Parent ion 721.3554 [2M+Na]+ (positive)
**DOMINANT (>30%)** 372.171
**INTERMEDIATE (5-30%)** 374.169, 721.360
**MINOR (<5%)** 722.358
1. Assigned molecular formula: C18H27N3O2S
2. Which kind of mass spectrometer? Bruker timsTOF Pro 2
3. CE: 20 eV
4. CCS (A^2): 278.8
